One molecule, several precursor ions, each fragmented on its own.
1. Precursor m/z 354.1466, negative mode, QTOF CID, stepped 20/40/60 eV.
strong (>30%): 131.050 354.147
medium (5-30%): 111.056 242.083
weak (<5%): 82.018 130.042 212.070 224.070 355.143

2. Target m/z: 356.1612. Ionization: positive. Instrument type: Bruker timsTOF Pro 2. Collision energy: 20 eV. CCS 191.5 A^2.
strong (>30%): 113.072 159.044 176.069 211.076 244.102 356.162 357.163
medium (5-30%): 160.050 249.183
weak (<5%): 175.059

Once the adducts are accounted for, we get 355.1539 from 354.1466 as [M-H]-, 355.1539 from 356.1612 as [M+H]+.
Which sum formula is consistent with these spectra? C19H21N3O4
Fragment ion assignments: from the [M-H]- precursor, 242.083 C14H12NO3-, 131.050 C9H7O-, 111.056 C5H7N2O-
Enter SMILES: CCn1cc(OC2COCC2NC(=O)c2c(C)oc3ccccc23)cn1
Best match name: N-[(3S,4S)-4-[(1-ethyl-1H-pyrazol-4-yl)oxy]oxolan-3-yl]-2-methyl-1-benzofuran-3-carboxamide
